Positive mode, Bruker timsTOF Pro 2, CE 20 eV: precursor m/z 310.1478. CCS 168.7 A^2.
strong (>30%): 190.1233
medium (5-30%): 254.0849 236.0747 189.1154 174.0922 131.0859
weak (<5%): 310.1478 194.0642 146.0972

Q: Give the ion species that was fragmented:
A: [M+H]+
Q: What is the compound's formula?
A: C16H23NO3S
Q: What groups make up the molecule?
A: amide, benzene ring, pyrrolidine
Q: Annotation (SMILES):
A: CC(C)(C)S(=O)(=O)CC(=O)N1CCCC1c1ccccc1
